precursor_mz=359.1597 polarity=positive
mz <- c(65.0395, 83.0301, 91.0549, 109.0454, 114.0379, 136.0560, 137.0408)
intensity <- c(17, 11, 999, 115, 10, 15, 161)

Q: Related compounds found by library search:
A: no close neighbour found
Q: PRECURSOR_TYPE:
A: [M+H]+
Q: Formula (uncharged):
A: C20H23FN2OS
Q: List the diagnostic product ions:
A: 109.0454 = fluorobenzyl
Q: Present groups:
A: amide, tertiary amine, thioether, benzene ring, aryl fluoride
Q: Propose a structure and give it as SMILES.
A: Cc1ccc(C(=O)NCC2CSCCN2Cc2ccccc2)cc1F
Q: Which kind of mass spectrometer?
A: Bruker timsTOF Pro 2
Q: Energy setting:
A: 60 eV
Q: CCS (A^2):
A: 185.1
